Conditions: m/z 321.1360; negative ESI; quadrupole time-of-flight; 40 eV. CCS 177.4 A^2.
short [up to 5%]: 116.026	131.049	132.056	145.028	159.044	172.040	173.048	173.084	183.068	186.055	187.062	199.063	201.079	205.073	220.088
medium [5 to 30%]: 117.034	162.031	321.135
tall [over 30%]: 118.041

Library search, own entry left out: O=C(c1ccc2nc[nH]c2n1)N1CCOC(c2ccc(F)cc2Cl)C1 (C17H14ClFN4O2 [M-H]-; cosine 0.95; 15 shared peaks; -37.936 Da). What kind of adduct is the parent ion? [M-H]-. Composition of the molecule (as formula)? C18H18N4O2. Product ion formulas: 205.073 C9H9N4O2-, 201.079 C10H9N4O-, 187.062 C9H7N4O-, 183.068 C10H7N4-, 131.049 C9H7O-, 118.041 C6H4N3-, 117.034 C8H5O-. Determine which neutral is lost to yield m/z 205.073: C9H8. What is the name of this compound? 4-{3H-imidazo[4,5-b]pyridine-5-carbonyl}-2-(2-methylphenyl)morpholine. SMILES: Cc1ccccc1C1CN(C(=O)c2ccc3nc[nH]c3n2)CCO1.
